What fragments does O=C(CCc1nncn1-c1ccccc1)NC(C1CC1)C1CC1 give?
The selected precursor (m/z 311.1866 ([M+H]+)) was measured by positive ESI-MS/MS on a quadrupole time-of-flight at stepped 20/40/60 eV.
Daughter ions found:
67.0544 <23%>(C5H7+) 93.0703 <12%>(C7H9+) 95.0860 <53%>(C7H11+) 172.0870 <10%>(C10H10N3+) 200.0824 <40%>(C11H10N3O+) 217.1088 <21%>(C11H13N4O+) 311.1872 <100%>(C18H23N4O+)
CCS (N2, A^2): 181.4
